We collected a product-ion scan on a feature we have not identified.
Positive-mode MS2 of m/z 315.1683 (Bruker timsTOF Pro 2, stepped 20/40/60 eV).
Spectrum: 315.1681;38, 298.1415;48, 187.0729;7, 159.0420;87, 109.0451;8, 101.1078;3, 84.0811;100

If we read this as [M+H]+, the neutral should be 315.1683 - 1.0073 = 314.1610 Da.
There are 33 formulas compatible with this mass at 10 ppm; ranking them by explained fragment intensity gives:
C16H21F3N2O +1.4 ppm, 100%
C11H27FN4OS2 0.0 ppm, 97%
C11H27N2O6P +1.1 ppm, 97%
C14H18N8O +2.1 ppm, 97%
Note: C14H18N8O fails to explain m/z 109.0451, but C16H21F3N2O accounts for it as C7H6F+.
Formula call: C16H21F3N2O | +1.4 ppm | RDBE 6
Fragment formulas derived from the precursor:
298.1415 C16H19F3NO+, loss of ammonia (H3N)
187.0729 C10H10F3+, loss of C6H12N2O
159.0420 C8H6F3+, loss of C8H16N2O
109.0451 C7H6F+, loss of C9H16F2N2O
84.0811 C5H10N+, loss of C11H12F3NO; tetrahydropyridinium (piperidine type)
Interpreted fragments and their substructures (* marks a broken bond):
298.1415 *C1CCCN(C(=O)C(C)Cc2cccc(C(F)(F)F)c2)C1
187.0729 *C(C)Cc1cccc(C(F)(F)F)c1
159.0420 *Cc1cccc(C(F)(F)F)c1
Verdict: C(C)(Cc1cccc(C(F)(F)F)c1)C(=O)N1CCCC(N)C1 (formula C16H21F3N2O).
Spatial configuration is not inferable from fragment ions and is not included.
